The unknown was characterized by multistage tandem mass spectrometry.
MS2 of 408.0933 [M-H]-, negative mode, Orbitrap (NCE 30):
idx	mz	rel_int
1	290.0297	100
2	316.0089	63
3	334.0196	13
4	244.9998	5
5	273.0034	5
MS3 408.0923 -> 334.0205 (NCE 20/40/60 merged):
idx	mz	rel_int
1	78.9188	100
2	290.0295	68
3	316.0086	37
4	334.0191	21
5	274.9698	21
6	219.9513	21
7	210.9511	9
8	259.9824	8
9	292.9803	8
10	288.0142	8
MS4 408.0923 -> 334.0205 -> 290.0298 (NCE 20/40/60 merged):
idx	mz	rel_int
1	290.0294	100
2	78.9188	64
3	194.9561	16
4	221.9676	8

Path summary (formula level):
C18H23BrN3O3- -(C4H10O)-> C14H13BrN3O2- -(CO2)-> C13H13BrN3-
Question: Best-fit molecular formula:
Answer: C18H24BrN3O3
Question: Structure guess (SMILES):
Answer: CC(C)(C)OC(=O)N1C2CCC(C2)C1C(=O)Nc1ccc(Br)cc1N
